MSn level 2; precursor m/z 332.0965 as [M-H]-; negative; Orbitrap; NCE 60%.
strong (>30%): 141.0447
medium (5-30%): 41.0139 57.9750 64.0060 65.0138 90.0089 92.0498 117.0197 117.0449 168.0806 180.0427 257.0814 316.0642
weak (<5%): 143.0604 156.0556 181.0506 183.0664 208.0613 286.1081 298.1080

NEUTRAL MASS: 333.1048
PRECURSOR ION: C18H14N5S-
FRAGMENTS: 316.0642 C17H10N5S-; 92.0498 C6H6N-
FORMULA: C18H15N5S
RDBE: 14
GROUPS: aniline nitrogen; thioether; benzene ring; pyrazole; pyrimidine
NAME: 6-(methylsulfanyl)-N,1-diphenyl-1H-pyrazolo[3,4-d]pyrimidin-4-amine
SMILES: CSc1nc(Nc2ccccc2)c2cnn(-c3ccccc3)c2n1
